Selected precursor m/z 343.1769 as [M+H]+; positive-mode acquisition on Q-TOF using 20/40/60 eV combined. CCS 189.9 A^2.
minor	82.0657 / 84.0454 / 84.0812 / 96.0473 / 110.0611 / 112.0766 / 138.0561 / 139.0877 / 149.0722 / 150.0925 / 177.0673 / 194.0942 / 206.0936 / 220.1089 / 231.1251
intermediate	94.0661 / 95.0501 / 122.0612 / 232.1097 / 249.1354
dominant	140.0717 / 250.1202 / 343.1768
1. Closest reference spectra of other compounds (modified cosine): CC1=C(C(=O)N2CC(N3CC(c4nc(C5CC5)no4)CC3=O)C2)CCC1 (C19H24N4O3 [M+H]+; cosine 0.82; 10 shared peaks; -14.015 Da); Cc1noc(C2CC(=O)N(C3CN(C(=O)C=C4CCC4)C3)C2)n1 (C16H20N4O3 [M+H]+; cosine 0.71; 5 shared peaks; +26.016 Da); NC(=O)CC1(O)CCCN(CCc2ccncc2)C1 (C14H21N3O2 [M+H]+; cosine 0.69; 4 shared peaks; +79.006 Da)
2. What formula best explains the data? C18H22N4O3
3. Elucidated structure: O=C(C=C1CCC1)N1CC(N2CC(c3nc(C4CC4)no3)CC2=O)C1
